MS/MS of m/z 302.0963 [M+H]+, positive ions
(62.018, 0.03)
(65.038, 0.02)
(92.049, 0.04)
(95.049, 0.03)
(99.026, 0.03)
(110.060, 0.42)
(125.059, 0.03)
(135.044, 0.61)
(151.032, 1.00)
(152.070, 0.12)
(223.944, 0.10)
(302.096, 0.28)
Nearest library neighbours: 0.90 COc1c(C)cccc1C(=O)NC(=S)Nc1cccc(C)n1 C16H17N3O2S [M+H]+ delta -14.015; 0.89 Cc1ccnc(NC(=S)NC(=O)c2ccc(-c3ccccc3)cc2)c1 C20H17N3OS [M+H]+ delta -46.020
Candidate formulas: C15H15N3O2S (+1.7 ppm), C14H17ClFNO3 (+3.1 ppm), C13H20NO3PS (-3.7 ppm), C14H20ClNO2S (-4.3 ppm); 21 CHNOPSFCl formulas within 5 ppm
Formula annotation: C15H15N3O2S
Do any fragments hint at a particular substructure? 135.044 = methylenedioxybenzyl or methoxybenzoyl
Structure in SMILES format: COc1ccc(C(=O)NC(=S)Nc2ncccc2C)cc1
Which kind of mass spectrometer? Orbitrap ID-X
Collision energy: NCE 15/20/60 merged
